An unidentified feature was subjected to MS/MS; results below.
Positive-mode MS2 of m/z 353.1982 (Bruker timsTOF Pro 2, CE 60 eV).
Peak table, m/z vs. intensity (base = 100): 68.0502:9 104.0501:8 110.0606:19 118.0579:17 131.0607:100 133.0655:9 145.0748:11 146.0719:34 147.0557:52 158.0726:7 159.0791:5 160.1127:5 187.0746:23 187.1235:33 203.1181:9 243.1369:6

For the [M+H]+ case the neutral comes to 353.1982 - 1.0073 = 352.1909 Da.
Note: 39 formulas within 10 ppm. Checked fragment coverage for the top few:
C17H25FN4O3 -0.4 ppm, 92%
C20H24N4O2 +2.8 ppm, 92%
C17H28N4O2S -6.7 ppm, 92%
C13H21FN10O +7.2 ppm, 92%
Equal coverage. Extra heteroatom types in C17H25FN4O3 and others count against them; C20H24N4O2 stands (+2.8 ppm, RDBE 11).
Assigned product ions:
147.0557 C8H7N2O+, loss of C12H18N2O
146.0719 C8H8N3+, loss of C12H17NO2
145.0748 C9H9N2+, loss of C11H16N2O2
131.0607 C8H7N2+, loss of C12H18N2O2
110.0606 C6H8NO+, loss of C14H17N3O
104.0501 C7H6N+, loss of C13H19N3O2
68.0502 C4H6N+, loss of C16H19N3O2
Here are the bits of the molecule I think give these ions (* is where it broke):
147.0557 *c1ccc(-c2noc(*)n2)cc1
110.0606 *Cc1c(C)noc1C
Assigned: 1-(4-{5-[2-(3,5-dimethyl-1,2-oxazol-4-yl)ethyl]-1,2,4-oxadiazol-3-yl}phenyl)piperidine / C20H24N4O2 / Cc1noc(C)c1CCc1nc(-c2ccc(N3CCCCC3)cc2)no1
